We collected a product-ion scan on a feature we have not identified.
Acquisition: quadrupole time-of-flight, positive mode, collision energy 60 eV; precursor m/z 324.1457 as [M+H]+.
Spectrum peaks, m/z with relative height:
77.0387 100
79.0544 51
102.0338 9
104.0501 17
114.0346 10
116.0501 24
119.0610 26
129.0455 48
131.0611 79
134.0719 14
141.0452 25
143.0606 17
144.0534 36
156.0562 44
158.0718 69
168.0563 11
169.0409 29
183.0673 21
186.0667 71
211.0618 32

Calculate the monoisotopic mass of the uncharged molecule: 323.1382
Which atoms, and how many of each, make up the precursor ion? C17H18N5O2+
Exercise: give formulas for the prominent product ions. 211.0618 C11H7N4O+; 183.0673 C10H7N4+; 79.0544 C6H7+; 77.0387 C6H5+
What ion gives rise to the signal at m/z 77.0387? C6H5+
Which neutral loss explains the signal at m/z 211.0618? C6H11NO
Motif-indicating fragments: 77.0387 = phenyl
Determine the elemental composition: C17H17N5O2
RDB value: 12
Identify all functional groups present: alcohol; benzene ring; pyrazole; pyrimidine
Output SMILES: O=c1[nH]c(NC2C=CC(CO)C2)nc2c1cnn2-c1ccccc1
